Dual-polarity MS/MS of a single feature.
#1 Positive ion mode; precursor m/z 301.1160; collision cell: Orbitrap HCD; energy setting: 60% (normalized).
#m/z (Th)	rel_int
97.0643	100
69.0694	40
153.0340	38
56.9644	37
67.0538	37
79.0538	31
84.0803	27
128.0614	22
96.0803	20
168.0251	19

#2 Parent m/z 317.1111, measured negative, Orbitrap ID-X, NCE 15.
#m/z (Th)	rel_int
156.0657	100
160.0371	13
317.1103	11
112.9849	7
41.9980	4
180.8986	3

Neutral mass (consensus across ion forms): 318.1193 from 301.1160 as [M+H-H2O]+; 318.1184 from 317.1111 as [M-H]-
Based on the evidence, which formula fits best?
C14H17F3N2O3
Annotate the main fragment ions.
from the [M-H]- precursor, 160.0371 C7H5F3N-; 156.0657 C7H10NO3-; 41.9980 CNO-
What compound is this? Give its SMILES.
O=C(NCC1(O)CCOCC1)Nc1ccccc1C(F)(F)F
